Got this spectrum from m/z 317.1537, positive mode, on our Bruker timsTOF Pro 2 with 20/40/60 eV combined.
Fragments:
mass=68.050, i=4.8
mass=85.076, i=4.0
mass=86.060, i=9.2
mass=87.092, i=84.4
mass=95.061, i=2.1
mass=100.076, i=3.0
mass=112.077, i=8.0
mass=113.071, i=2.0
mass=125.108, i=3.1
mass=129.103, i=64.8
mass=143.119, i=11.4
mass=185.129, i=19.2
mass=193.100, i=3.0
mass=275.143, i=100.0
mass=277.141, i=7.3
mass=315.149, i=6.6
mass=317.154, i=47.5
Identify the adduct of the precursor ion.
[M+H]+
Annotated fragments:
275.143 C12H23N2O3S+, 185.129 C9H17N2O2+, 143.119 C7H15N2O+, 129.103 C6H13N2O+, 112.077 C6H10NO+, 87.092 C4H11N2+, 86.060 C4H8NO+, 68.050 C4H6N+
Annotated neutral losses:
C2H2O (ketene) to 275.143
Formula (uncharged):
C14H24N2O4S
Groups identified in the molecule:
amide, piperazine
Structure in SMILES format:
CC(=O)N1CCN(C(=O)C(C)S(=O)(=O)C2CCCC2)CC1
Molecule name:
1-(4-acetylpiperazin-1-yl)-2-(cyclopentanesulfonyl)propan-1-one
